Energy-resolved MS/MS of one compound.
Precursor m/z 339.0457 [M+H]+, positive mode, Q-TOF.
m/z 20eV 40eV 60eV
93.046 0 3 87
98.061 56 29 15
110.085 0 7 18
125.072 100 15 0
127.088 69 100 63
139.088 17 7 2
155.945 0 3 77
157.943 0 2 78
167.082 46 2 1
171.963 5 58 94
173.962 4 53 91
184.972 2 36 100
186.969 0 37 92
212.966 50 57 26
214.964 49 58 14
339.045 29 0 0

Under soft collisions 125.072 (C6H9N2O+) leads; under hard collisions 184.972 (C6H6BrN2+) leads.
Q: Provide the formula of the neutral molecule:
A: C13H15BrN4O2
Q: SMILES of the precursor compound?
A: Cc1nn(C)c(C)c1OCC(=O)Nc1ncccc1Br
Q: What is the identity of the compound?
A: N-(3-bromopyridin-2-yl)-2-[(1,3,5-trimethyl-1H-pyrazol-4-yl)oxy]acetamide
